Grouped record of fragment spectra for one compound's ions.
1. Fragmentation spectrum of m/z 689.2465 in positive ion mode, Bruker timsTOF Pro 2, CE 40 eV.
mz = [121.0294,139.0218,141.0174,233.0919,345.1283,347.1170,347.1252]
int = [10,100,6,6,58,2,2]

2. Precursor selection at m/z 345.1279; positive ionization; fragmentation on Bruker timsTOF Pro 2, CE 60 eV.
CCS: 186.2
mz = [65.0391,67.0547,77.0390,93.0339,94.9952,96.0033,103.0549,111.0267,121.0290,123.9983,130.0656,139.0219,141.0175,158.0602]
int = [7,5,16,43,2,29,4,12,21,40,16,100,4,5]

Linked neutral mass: 344.1196 from 689.2465 as [2M+H]+; 344.1206 from 345.1279 as [M+H]+
Question: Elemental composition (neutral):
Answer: C18H20N2O3S
Question: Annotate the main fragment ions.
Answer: from the [2M+H]+ precursor, 233.0919 C12H13N2O3+, 139.0218 C7H7OS+, 121.0294 C7H5O2+
Question: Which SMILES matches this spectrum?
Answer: CCc1ccc(C(=O)N2CCN(C(=O)c3cccc(O)c3)CC2)s1
Question: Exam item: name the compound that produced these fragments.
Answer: 3-[4-(5-ethylthiophene-2-carbonyl)piperazine-1-carbonyl]phenol
